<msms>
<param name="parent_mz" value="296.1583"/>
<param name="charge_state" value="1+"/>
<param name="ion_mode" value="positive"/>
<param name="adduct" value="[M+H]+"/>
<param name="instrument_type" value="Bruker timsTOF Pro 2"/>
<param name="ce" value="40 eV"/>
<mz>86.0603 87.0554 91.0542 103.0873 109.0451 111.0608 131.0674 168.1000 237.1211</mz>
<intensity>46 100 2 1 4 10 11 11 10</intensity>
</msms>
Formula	C12H20F3N3O2
Groups	amide, urea, trifluoromethyl
Smiles	CC(=O)NCCNC(=O)NC(C1CCCC1)C(F)(F)F
